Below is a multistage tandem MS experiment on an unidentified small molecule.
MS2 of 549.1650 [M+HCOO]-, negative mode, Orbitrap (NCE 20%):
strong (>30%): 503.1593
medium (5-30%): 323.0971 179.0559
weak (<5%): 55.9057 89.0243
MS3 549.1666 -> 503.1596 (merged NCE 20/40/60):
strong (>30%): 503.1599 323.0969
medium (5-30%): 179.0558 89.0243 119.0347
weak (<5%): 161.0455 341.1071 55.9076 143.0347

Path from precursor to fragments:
C19H33O18- -(CH2O2)-> C18H31O16-
Formula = C18H32O16
Class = Carbohydrates and carbohydrate conjugates
Name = Melezitose
Smiles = OCC1OC(OC2C(O)C(CO)OC2(CO)OC2OC(CO)C(O)C(O)C2O)C(O)C(O)C1O
